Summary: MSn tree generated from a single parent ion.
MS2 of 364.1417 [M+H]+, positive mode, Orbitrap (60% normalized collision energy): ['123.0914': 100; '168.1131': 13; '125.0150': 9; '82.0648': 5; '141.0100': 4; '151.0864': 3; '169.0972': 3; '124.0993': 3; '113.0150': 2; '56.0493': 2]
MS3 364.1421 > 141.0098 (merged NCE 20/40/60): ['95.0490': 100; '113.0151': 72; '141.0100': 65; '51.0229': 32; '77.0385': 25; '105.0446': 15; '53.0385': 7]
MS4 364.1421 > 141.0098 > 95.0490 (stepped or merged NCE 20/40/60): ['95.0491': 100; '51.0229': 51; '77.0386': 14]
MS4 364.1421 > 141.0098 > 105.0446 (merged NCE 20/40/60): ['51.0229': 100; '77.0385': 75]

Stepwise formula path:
C18H23ClN3O3+ -(C11H17N3O2)-> C7H6ClO+
- Molecular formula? C18H22ClN3O3
- Please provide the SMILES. CCC(NC(=O)Cc1c(C)nn(C)c1C)(C(=O)O)c1ccc(Cl)cc1
